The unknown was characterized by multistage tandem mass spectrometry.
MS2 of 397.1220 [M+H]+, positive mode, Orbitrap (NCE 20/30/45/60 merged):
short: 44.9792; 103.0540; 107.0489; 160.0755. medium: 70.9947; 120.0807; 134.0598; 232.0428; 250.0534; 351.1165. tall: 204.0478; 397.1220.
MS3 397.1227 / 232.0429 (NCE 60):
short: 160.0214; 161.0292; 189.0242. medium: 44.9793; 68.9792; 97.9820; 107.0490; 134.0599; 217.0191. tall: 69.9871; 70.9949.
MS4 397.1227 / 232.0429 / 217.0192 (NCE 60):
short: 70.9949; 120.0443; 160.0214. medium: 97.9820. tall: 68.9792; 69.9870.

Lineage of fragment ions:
C21H21N2O4S+, minus C9H11NO2 gives C12H10NO2S+, minus CH3 gives C11H7NO2S+
1. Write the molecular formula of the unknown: C21H20N2O4S
2. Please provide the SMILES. COc1ccccc1-c1nc(CC(=O)NC(Cc2ccccc2)C(=O)O)cs1
